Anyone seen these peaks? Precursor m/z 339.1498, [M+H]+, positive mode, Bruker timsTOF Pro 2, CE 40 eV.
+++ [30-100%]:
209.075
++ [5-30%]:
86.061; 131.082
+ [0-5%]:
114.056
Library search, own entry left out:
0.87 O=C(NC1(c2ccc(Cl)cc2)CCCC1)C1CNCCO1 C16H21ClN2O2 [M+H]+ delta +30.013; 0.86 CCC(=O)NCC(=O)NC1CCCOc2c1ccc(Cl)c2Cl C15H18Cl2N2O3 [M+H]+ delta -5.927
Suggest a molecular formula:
C15H22N4O3S
Interpreted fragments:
209.075 C10H13N2OS+, 131.082 C5H11N2O2+, 86.061 C4H8NO+
Deduced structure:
NC(=O)C1CN(C(=O)Nc2ncc(C3CCCCC3)s2)CCO1
